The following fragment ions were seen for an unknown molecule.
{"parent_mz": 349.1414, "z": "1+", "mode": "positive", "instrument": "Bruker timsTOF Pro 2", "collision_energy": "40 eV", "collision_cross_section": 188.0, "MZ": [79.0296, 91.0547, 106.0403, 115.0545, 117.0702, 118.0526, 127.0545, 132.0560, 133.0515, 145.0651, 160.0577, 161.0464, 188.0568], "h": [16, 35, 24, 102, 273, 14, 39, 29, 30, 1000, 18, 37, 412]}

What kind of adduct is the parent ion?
[M+H]+
Calculated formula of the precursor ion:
C18H17N6O2+
What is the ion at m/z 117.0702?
C9H9+
Product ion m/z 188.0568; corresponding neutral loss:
C10H11NO
Formula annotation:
C18H16N6O2
functional_groups:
urea; benzene ring; furan; pyrazole; pyrimidine
2D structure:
CC(NC(=O)Nc1cnn(-c2ncccn2)c1)c1cc2ccccc2o1
